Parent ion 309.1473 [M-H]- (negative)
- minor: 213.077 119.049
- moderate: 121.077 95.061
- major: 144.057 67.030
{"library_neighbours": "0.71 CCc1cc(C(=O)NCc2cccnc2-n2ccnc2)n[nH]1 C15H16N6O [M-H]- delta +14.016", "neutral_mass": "310.1542", "candidate_formulas": "C8H20ClFN10 (+0.3 ppm), C13H27FN2OS2 (-1.0 ppm), C16H18N6O (+1.2 ppm), C11H18F4N6 (+5.4 ppm); 31 CHNOPSFCl formulas within 10 ppm", "formula": "C16H18N6O", "name": "N-[1-(3,5-dimethyl-1H-pyrazol-4-yl)ethyl]-6-(1H-pyrazol-1-yl)pyridine-3-carboxamide", "smiles": "Cc1n[nH]c(C)c1C(C)NC(=O)c1ccc(-n2cccn2)nc1", "instrument": "Bruker timsTOF Pro 2", "collision_energy": "40 eV", "ccs": "191.3"}
